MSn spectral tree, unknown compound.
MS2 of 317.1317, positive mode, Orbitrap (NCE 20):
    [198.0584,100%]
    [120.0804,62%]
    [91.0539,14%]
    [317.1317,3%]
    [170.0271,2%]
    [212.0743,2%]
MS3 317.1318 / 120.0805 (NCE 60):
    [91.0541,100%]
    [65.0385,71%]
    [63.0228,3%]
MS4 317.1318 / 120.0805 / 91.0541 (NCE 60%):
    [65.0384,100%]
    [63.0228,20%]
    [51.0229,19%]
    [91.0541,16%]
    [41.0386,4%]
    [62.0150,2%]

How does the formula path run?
C17H21N2O2S+, minus C9H11NO2S gives C8H10N+, minus CH3N gives C7H7+
Q: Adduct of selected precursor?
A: [M+H]+
Q: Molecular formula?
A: C17H20N2O2S
Q: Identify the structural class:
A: Thienopyridines
Q: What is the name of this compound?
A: Tinoridine
Q: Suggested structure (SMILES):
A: CCOC(=O)c1c(N)sc2c1CCN(Cc1ccccc1)C2
